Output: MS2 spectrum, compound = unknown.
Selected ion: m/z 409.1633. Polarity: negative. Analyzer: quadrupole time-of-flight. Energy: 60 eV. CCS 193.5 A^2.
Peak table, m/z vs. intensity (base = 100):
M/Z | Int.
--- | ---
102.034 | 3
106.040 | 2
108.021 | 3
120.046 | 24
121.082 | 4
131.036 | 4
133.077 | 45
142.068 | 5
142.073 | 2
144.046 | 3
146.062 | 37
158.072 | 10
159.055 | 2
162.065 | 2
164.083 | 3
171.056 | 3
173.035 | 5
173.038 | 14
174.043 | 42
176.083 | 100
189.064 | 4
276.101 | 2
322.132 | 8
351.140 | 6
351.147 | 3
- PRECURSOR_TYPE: [M-H]-
- Which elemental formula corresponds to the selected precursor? C20H21N6O4-
- Best-fit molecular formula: C20H22N6O4
- Notes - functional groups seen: amide, imide, urea, benzene ring, pyrazole
- Predicted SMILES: CC1(c2cccc(C(=O)NCC3CCn4ncc(C(N)=O)c4C3)c2)NC(=O)NC1=O
